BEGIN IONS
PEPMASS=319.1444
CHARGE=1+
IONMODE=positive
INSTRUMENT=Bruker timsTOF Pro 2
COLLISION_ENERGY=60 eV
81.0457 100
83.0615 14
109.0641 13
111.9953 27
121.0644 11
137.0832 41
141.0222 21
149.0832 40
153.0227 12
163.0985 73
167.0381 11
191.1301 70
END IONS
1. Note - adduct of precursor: [M+H]+
2. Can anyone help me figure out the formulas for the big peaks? 167.0381 C8H8ClN2+, 163.0985 C8H11N4+, 153.0227 C7H6ClN2+, 141.0222 C6H6ClN2+, 111.9953 C5H3ClN+, 109.0641 C5H7N3+, 81.0457 C4H5N2+
3. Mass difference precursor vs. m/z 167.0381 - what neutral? C7H12N4
4. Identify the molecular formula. C15H19ClN6
5. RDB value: 9
6. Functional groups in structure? aniline nitrogen, pyridine, pyrrolidine, pyrimidine, aryl chloride
7. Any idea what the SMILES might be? CNc1cc(N2CCCC2CNc2ncccc2Cl)ncn1
